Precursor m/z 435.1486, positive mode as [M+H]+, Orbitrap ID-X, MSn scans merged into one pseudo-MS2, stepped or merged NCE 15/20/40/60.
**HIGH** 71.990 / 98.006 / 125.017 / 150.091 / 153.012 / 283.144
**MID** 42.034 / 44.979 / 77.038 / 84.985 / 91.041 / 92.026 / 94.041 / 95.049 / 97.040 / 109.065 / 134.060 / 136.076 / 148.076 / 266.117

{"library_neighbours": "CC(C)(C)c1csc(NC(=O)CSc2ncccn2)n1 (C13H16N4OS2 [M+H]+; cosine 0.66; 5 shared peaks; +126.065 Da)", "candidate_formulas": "C23H22N4O3S (+0.1 ppm), C15H30Cl2FN4O3P (-0.8 ppm), C12H25ClF2N8O3S (-3.2 ppm), C14H22N6O10 (+3.6 ppm), C22H27ClN2O3S (-4.1 ppm); 108 CHNOPSFCl formulas within 5 ppm", "formula": "C23H22N4O3S", "precursor_ion": "C23H23N4O3S+", "fragments": "283.144 C17H19N2O2+; 153.012 C6H5N2OS+; 150.091 C9H12NO+; 125.017 C5H5N2S+; 71.990 C2H2NS+", "smiles": "c1(OC)ccc(C2=NN(C(=O)CSc3ncccn3)C(c3ccc(OC)cc3)C2)cc1"}
